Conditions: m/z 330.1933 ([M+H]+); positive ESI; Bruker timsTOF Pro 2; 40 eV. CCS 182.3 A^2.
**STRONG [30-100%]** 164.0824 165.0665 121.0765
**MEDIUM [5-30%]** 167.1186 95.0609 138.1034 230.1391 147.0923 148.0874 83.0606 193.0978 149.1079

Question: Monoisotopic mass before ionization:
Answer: 329.1852
Question: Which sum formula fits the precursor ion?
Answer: C17H24N5O2+
Question: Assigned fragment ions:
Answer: 167.1186 C9H15N2O+, 165.0665 C8H9N2O2+, 164.0824 C8H10N3O+, 121.0765 C7H9N2+, 95.0609 C5H7N2+
Question: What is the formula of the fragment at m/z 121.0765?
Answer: C7H9N2+
Question: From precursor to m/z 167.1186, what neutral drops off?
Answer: C8H9N3O
Question: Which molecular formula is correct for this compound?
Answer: C17H23N5O2
Question: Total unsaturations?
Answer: 9
Question: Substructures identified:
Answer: amide; pyrazole
Question: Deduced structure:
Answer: Cn1cc(C2OCCCC2C(=O)Nc2cc(C3CC3)n(C)n2)cn1
Question: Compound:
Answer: (2R,3R)-N-(5-cyclopropyl-1-methyl-1H-pyrazol-3-yl)-2-(1-methyl-1H-pyrazol-4-yl)oxane-3-carboxamide
